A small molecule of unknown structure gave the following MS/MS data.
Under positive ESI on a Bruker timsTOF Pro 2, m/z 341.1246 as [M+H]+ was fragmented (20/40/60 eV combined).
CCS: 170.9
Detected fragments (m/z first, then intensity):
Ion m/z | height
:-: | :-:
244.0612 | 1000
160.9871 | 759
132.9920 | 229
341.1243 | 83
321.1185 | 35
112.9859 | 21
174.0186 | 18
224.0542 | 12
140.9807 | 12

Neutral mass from [M+H]+: 341.1246 - 1.0073 = 340.1173 Da.
With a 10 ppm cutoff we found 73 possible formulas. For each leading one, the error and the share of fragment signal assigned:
C17H16N4O4 +0.5 ppm, 98%
C15H18F2N4OS +1.1 ppm, 100%
C12H19F3N4O2S -2.2 ppm, 99%
C13H23F2N2O2PS -3.7 ppm, 99%
The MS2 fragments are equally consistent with C15H18F2N4OS and with C12H19F3N4O2S; C15H18F2N4OS is the formula (+1.1 ppm, RDBE 8).
Can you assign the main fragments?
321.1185 C15H18FN4OS+, loss of hydrogen fluoride (FH)
244.0612 C11H12F2NOS+, loss of C4H7N3
160.9871 C6H3F2OS+, loss of C9H16N4
132.9920 C5H3F2S+, loss of C10H16N4O
Substructures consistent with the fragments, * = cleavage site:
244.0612 *CC1CCCN1C(=O)c1ccsc1C(F)F
160.9871 *C(=O)c1ccsc1C(F)F
132.9920 *c1ccsc1C(F)F
Structure: Cc1nc(C)n(CC2CCCN2C(=O)c2ccsc2C(F)F)n1 (C15H18F2N4OS).
